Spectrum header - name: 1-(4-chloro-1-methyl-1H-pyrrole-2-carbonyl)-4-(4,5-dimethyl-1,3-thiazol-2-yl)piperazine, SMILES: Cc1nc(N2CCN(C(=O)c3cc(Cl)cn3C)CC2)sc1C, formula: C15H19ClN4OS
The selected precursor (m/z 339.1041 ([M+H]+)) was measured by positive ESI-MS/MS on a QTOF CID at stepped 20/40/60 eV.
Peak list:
intense, 30-100%:
142.0058 [C6H5ClNO+]; 339.1047 [C15H20ClN4OS+]
moderate, 5-30%:
224.0857 [C10H14N3OS+]; 114.0107 [C5H5ClN+]; 78.0339 [C5H4N+]; 86.9997
